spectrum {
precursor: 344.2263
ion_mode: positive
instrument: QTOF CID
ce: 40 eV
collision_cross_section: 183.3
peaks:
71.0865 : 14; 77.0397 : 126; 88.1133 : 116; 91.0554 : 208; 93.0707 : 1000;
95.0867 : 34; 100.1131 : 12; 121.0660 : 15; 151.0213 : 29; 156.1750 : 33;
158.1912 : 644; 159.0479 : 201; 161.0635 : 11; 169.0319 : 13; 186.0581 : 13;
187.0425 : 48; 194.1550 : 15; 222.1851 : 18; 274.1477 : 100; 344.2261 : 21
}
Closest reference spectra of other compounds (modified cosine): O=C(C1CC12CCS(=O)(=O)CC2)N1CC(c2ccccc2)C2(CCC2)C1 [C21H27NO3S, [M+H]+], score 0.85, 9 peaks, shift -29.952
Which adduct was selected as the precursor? [M+H]+
Which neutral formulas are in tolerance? C18H33NO3S (+2.6 ppm), C14H32F2N3O2P (-2.9 ppm), C15H32ClF2N3O (-3.4 ppm), C16H30FN5S (-4.6 ppm), C19H26FN5 (+5.2 ppm); 16 CHNOPSFCl formulas within 10 ppm
What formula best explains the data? C18H33NO3S
Fragment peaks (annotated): 159.0479 C7H11O2S+, 158.1912 C10H24N+, 93.0707 C7H9+, 91.0554 C7H7+, 77.0397 C6H5+
Functional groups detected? amide, sulfone
Structure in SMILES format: CC(C)(C)CN(CC(C)(C)C)C(=O)C1CC12CCS(=O)(=O)CC2
